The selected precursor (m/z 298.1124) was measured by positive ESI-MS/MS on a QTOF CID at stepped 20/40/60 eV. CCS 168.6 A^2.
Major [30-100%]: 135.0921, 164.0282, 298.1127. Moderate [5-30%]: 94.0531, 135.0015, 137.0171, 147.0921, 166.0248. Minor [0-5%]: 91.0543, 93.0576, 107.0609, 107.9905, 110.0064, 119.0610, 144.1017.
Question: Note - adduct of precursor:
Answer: [M+H]+
Question: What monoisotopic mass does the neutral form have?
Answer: 297.1048
Question: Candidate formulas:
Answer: C15H15N5S (+1.0 ppm), C11H18ClF2N3O2 (-1.5 ppm), C7H16F5N5S (+1.6 ppm), C12H13F2N5O2 (+4.7 ppm), C7H14ClF2N9 (+7.6 ppm); 32 CHNOPSFCl formulas within 10 ppm
Question: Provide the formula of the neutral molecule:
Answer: C15H15N5S
Question: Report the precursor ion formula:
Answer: C15H16N5S+
Question: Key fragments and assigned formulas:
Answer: 164.0282 C7H6N3S+, 135.0921 C8H11N2+, 135.0015 C6H3N2S+
Question: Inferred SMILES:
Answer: c1nc(N2CCc3c(ncn3C3CC3)C2)c2sccc2n1
